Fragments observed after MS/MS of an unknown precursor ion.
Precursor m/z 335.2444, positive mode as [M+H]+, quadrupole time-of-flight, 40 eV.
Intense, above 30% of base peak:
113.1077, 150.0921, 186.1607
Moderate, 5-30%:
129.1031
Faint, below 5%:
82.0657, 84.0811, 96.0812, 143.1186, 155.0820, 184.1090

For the [M+H]+ case the neutral comes to 335.2444 - 1.0073 = 334.2371 Da.
Mass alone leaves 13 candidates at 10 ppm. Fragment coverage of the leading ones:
C18H30N4O2 +0.7 ppm, 100%
C13H31ClN8 +3.3 ppm, 95%
C11H27FN10O +5.4 ppm, 86%
For C18H30N4O2, m/z 129.1031 corresponds to C6H13N2O+; C13H31ClN8 offers no such fragment.
The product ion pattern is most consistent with C18H30N4O2 (mass error +0.7 ppm, RDBE 6).
Sub-formulas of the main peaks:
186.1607 C9H20N3O+, loss of C9H11NO
155.0820 C7H11N2O2+, loss of C11H20N2
150.0921 C9H12NO+, loss of C9H19N3O
143.1186 C7H15N2O+, loss of C11H16N2O
129.1031 C6H13N2O+, loss of C12H18N2O
113.1077 C6H13N2+, loss of C12H18N2O2
For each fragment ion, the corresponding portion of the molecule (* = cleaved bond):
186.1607 *N1CCCN(CC(=O)NCC)CC1
150.0921 *C(=O)c1cc(CC(C)C)c[nH]1
113.1077 *CN1CCCN(*)CC1
Record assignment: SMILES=CCNC(=O)CN1CCCN(C(=O)c2cc(CC(C)C)c[nH]2)CC1; formula=C18H30N4O2
